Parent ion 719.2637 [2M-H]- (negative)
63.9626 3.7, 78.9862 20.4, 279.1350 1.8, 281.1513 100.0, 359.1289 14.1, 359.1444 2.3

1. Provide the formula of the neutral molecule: C15H24N2O6S
2. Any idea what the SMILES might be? CS(=O)(=O)N(CC(=O)O)CC1CN(C(=O)C2CC2C2CC2)CCO1
3. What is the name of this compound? 2-{N-[(4-{[1,1'-bi(cyclopropane)]-2-carbonyl}morpholin-2-yl)methyl]methanesulfonamido}acetic acid
4. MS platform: Bruker timsTOF Pro 2
5. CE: 60 eV
6. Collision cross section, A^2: 254.7
